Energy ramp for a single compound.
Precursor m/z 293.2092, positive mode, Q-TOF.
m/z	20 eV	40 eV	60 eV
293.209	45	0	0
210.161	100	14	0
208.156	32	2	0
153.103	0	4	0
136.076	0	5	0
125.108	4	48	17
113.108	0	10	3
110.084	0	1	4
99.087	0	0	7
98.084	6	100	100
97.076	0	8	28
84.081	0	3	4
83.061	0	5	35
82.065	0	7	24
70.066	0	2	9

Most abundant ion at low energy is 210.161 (C11H20N3O+); at high energy it is 98.084 (C5H10N2+).
Question: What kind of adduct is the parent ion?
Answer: [M+H]+
Question: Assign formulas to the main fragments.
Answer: 210.161 C11H20N3O+, 208.156 C10H18N5+, 125.108 C7H13N2+, 98.084 C5H10N2+, 97.076 C5H9N2+, 83.061 C4H7N2+, 82.065 C5H8N+
Question: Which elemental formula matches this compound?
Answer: C14H24N6O
Question: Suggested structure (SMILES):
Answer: CC(C(=O)NC1CC1)N1CCN(Cc2ncnn2C)CC1
Question: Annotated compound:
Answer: N-cyclopropyl-2-{4-[(1-methyl-1H-1,2,4-triazol-5-yl)methyl]piperazin-1-yl}propanamide
